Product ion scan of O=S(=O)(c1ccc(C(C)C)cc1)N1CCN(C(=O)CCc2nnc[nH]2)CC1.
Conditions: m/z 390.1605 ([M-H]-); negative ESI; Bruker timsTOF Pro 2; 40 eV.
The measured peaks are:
94.041 11
122.035 34
165.078 15
183.049 18
198.060 38
267.117 100
Ion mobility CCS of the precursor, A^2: 198.4
